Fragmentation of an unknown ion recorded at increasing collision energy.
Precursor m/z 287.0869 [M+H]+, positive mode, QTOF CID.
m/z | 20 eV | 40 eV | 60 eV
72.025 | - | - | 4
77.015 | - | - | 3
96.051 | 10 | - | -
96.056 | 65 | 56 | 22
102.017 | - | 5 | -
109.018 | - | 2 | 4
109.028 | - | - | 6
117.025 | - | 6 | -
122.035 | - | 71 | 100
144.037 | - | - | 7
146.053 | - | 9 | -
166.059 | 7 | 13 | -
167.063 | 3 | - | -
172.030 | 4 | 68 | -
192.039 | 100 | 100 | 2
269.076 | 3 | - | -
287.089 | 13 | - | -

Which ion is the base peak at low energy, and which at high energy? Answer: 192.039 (C6H5F3N3O+) and 122.035 (C5H4N3O+), respectively.
FRAGMENTS: 192.039 C6H5F3N3O+, 166.059 C5H7F3N3+, 122.035 C5H4N3O+, 96.056 C4H6N3+
FORMULA: C10H9F3N6O
SMILES: O=C(Nc1cccnn1)Nc1ccn(CC(F)(F)F)n1
